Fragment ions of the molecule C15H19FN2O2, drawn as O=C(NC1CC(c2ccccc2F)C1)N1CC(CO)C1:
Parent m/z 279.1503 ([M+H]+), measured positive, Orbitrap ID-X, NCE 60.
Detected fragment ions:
mz,intensity,formula
109.045,999,C7H6F+
149.076,144,C10H10F+
134.052,138,C9H7F+
88.075,125,C4H10NO+
129.070,104,C10H9+
147.060,78,C10H8F+
41.038,65,C3H5+
128.062,58,C10H8+
70.065,40,C4H8N+
121.045,30,C8H6F+
43.054,29,C3H7+
56.049,24,C3H6N+
